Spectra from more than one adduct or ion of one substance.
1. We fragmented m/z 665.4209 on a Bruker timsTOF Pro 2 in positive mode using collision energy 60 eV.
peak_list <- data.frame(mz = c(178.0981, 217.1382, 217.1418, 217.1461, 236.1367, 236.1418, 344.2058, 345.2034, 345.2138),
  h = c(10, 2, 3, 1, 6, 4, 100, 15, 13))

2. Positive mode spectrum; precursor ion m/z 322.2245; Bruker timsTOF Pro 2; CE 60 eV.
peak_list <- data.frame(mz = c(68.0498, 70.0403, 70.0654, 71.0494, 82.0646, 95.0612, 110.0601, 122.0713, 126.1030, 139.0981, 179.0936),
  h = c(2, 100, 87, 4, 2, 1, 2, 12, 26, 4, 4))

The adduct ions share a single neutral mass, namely 321.2158 from 665.4209 as [2M+Na]+, 321.2172 from 322.2245 as [M+H]+.
{"formula": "C16H27N5O2", "fragments": "from the [M+H]+ precursor, 139.0981 C6H11N4+; 126.1030 C6H12N3+; 122.0713 C6H8N3+; 70.0654 C4H8N+; 70.0403 C2H4N3+", "smiles": "CCCC(=O)NCC(=O)N1CCCC1c1nncn1CC(C)C"}
